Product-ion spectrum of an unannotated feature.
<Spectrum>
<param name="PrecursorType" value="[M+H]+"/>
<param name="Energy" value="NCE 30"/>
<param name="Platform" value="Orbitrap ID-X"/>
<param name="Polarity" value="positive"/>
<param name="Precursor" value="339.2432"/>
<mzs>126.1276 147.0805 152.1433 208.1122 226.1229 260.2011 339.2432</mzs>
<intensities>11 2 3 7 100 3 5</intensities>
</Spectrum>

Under [M+H]+, neutral M equals 339.2432 - 1.0073 = 338.2359 Da.
Considering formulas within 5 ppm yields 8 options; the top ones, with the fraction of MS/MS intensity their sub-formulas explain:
C22H30N2O +0.3 ppm, 100%
C14H32ClFN6 -0.5 ppm, 91%
C12H28F2N8O +1.5 ppm, 98%
C19H31FN2O2 -3.1 ppm, 15%
C17H30F4N2 +4.2 ppm, 11%
Fragment-based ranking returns C22H30N2O; error = +0.3 ppm, RDBE = 9.
Peak-by-peak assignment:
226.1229 C15H16NO+, loss of C7H15N
208.1122 C15H14N+, loss of C7H17NO
126.1276 C8H16N+, loss of C14H15NO
What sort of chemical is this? Phenylbutylamines
Name: Pirmenol; Formula: C22H30N2O; SMILES: CC1CCCC(C)N1CCCC(O)(c1ccccc1)c1ccccn1
